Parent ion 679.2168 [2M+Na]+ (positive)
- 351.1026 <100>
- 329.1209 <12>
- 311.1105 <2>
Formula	C17H14F2N4O
Precursor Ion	C34H28F4N8NaO2+
Groups	amide, benzene ring, pyridine, pyrazole, aryl fluoride
Name	N-[3-(2,3-difluorophenyl)-1H-pyrazol-5-yl]-3-(pyridin-3-yl)propanamide
Smiles	c1(F)cccc(-c2cc(NC(=O)CCc3cccnc3)[nH]n2)c1F
Instrument	Bruker timsTOF Pro 2
Collision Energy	20/40/60 eV combined
Ccs	254.0
